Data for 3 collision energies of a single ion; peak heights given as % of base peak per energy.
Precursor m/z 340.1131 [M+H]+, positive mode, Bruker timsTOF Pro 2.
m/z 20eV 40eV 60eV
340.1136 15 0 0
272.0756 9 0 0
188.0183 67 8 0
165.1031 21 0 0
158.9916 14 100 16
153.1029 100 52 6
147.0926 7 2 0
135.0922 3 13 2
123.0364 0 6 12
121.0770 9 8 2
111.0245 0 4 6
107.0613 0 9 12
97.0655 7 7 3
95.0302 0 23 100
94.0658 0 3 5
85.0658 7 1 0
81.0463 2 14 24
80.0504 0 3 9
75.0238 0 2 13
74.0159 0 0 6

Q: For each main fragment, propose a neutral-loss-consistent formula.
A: 188.0183 C7H7FNO2S+, 158.9916 C6H4FO2S+, 135.0922 C8H11N2+, 95.0302 C6H4F+
Q: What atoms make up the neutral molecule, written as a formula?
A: C15H18FN3O3S
Q: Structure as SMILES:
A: [nH]1cc(C2OCCCC2CNS(=O)(=O)c2ccccc2F)cn1
